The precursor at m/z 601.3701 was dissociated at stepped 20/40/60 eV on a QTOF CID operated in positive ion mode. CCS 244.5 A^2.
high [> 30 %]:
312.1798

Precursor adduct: [2M+Na]+
Calc. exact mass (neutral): 289.1903
Which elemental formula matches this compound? C15H23N5O
